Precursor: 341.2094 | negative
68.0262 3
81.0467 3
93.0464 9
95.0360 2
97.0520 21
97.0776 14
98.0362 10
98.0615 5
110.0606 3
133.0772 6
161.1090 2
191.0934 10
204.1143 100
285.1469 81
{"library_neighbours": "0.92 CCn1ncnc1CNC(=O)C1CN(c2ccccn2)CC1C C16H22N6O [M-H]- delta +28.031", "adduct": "[M-H]-", "candidate_formulas": "C18H26N6O (-0.4 ppm), C13H26F4N6 (+3.4 ppm), C17H30N2O5 (+3.5 ppm), C11H31N6O4P (+6.5 ppm), C13H32FN4O3P (-8.6 ppm); 26 CHNOPSFCl formulas within 10 ppm", "formula": "C18H26N6O", "smiles": "CC1CN(c2ccccn2)CC1C(=O)NCc1ncnn1C(C)(C)C", "instrument": "Bruker timsTOF Pro 2", "collision_energy": "40 eV", "ccs": "189.1"}
